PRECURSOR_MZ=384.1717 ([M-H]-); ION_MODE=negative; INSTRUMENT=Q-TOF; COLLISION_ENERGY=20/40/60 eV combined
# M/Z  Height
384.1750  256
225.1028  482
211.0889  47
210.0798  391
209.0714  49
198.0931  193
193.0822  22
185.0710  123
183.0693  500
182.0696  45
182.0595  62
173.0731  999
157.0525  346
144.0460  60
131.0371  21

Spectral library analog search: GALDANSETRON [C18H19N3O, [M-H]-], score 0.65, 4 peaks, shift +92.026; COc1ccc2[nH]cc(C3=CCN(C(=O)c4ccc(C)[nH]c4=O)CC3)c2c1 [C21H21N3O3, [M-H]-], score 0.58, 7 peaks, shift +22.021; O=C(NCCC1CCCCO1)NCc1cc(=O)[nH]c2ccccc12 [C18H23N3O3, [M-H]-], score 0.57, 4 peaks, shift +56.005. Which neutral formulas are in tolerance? C24H23N3O2 (-0.1 ppm), C18H29Cl2N5 (-2.7 ppm), C12H29ClN7O3P (+8.2 ppm); 72 CHNOPSFCl formulas within 10 ppm. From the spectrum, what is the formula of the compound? C24H23N3O2. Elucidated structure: COc1ccc2[nH]cc(C3=CCN(Cc4cc5ccccc5[nH]c4=O)CC3)c2c1.
